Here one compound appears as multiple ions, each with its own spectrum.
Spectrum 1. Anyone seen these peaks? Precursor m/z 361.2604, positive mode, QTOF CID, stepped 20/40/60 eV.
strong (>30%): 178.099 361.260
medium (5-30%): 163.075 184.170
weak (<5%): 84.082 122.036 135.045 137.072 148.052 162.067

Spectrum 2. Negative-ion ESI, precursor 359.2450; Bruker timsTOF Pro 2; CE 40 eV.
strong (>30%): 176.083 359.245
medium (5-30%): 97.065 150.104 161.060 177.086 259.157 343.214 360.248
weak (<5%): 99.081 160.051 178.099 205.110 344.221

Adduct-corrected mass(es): 360.2531 from 361.2604 as [M+H]+; 360.2523 from 359.2450 as [M-H]-.
Identify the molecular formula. C20H32N4O2. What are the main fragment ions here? from the [M+H]+ precursor, 184.170 C11H22NO+, 178.099 C9H12N3O+, 163.075 C10H11O2+, 162.067 C8H8N3O+, 148.052 C7H6N3O+. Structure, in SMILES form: C1CC(OCC2CCCC2)CCN1C(=O)Nc1cnc(C(C)(C)C)nc1.
